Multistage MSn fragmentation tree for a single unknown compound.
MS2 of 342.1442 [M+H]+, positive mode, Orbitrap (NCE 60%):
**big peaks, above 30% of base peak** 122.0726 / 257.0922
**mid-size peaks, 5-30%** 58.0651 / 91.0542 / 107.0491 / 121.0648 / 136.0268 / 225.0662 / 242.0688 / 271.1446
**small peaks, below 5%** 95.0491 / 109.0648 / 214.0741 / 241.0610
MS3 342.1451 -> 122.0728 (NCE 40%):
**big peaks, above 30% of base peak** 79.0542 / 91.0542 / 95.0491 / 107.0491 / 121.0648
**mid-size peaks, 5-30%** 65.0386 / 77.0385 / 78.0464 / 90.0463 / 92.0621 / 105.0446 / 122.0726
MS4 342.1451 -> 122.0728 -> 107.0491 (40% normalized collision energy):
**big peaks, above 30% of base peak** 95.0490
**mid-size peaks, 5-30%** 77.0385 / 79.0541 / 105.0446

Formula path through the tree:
C18H20N3O4+ -(C10H10N3O3)-> C8H10O+ -(CH3)-> C7H7O+
Predicted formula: C18H19N3O4. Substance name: AUT1. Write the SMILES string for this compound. CCC1NC(=O)N(c2ccc(Oc3ccc(C)c(OC)c3)nc2)C1=O.
